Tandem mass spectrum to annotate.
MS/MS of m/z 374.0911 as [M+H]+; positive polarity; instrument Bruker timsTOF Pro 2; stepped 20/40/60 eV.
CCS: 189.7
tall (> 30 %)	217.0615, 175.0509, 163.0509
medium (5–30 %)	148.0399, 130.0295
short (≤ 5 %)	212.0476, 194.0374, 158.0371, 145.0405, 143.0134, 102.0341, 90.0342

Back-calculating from [M+H]+, 374.0911 - 1.0073 yields a neutral mass of 373.0838 Da.
Candidate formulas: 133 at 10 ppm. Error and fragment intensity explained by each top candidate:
C13H13F2N5O6 +1.2 ppm, 100%
C19H12ClN7 -1.2 ppm, 100%
C18H16ClN3O4 +2.4 ppm, 100%
Although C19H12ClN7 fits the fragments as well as C18H16ClN3O4 does, the formula is C18H16ClN3O4 (+2.4 ppm, RDBE 12).
Fragment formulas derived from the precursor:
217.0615 C11H9N2O3+, loss of C7H8ClNO
175.0509 C9H7N2O2+, loss of C9H10ClNO2
163.0509 C8H7N2O2+, loss of C10H10ClNO2
148.0399 C8H6NO2+, loss of C10H11ClN2O2
130.0295 C8H4NO+, loss of C10H13ClN2O3
102.0341 C7H4N+, loss of C11H13ClN2O4
Which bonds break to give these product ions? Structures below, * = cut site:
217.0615 *C(=O)CCn1[nH]c(=O)c2ccccc2c1=O
175.0509 *Cn1[nH]c(=O)c2ccccc2c1=O
163.0509 *n1[nH]c(=O)c2ccccc2c1=O
148.0399 *C(=O)Nc1cc(*)ccc1OC
Structure: COc1ccc(Cl)cc1NC(=O)CCn1[nH]c(=O)c2ccccc2c1=O (C18H16ClN3O4).
